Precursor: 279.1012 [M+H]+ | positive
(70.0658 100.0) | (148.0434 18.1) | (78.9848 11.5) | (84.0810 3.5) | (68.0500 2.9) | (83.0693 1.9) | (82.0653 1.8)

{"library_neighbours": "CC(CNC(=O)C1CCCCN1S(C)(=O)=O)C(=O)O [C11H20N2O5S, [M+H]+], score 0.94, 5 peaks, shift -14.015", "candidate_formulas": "C10H18N2O5S (+1.0 ppm), C6H17F2N4O4P (-5.8 ppm), C8H15ClF4N4 (+6.4 ppm), C8H17F3N2O3S (+9.8 ppm); 34 CHNOPSFCl formulas within 10 ppm", "formula": "C10H18N2O5S", "fragments": "148.0434 C5H10NO2S+; 84.0810 C5H10N+; 78.9848 CH3O2S+; 70.0658 C4H8N+", "diagnostic_ions": "70.0658 = pyrrolinium (proline/pyrrolidine immonium)", "smiles": "O=S(C)(=O)N1CCCC1C(=O)N(C)CCC(=O)O", "instrument": "Bruker timsTOF Pro 2", "collision_energy": "60 eV", "ccs": "155.8"}
